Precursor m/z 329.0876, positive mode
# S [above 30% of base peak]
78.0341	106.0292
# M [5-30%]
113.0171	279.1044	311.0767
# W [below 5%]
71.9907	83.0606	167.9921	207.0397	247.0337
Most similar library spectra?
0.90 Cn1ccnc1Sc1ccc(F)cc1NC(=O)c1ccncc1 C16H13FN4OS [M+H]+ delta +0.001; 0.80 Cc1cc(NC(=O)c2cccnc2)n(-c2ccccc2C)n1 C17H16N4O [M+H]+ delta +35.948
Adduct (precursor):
[M+H]+
Which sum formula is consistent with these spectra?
C16H13FN4OS
SMILES:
Cn1ccnc1Sc1ccc(F)cc1NC(=O)c1cccnc1
Instrument:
Bruker timsTOF Pro 2
Energy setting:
40 eV
CCS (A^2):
173.7
